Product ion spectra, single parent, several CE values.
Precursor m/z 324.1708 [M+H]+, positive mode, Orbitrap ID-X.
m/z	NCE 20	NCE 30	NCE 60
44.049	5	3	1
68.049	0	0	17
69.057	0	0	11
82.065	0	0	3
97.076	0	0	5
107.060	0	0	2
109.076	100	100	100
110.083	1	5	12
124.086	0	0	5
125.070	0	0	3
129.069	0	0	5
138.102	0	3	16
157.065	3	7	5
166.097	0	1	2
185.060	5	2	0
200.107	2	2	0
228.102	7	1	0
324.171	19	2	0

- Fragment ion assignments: 138.102 C7H12N3+; 110.083 C6H10N2+; 109.076 C6H9N2+; 69.057 C4H7N+; 68.049 C4H6N+
- What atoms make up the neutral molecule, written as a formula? C19H21N3O2
- Give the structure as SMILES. Cc1nn(C)cc1CN(C)C(=O)COc1ccc2ccccc2c1
